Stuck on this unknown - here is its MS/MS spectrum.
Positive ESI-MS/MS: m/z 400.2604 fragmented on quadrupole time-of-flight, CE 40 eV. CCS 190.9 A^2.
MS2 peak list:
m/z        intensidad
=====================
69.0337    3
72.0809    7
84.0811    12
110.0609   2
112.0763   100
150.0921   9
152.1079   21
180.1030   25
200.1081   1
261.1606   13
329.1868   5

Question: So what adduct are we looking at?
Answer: [M+H]+
Question: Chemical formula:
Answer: C23H33N3O3
Question: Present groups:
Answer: amide; methoxy; tertiary amine; benzene ring; piperidine; pyrrolidine
Question: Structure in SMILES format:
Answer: COc1cccc(C(CNC(=O)C2CCN(C(=O)C3CC3)CC2)N2CCCC2)c1
